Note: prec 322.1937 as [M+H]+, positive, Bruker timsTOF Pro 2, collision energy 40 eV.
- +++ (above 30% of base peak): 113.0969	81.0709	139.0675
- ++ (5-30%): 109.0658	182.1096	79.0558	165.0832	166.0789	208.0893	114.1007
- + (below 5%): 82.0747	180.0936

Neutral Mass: 321.1853
Fragments: 182.1096 C9H13FN3+, 165.0832 C9H10FN2+, 139.0675 C7H8FN2+, 113.0969 C7H13O+, 81.0709 C6H9+
Formula: C17H24FN3O2
Smiles: c1(N2CCN(C(=O)C3(OC)CCCCC3)CC2)cccc(F)n1
Name: 1-(6-fluoropyridin-2-yl)-4-(1-methoxycyclohexanecarbonyl)piperazine
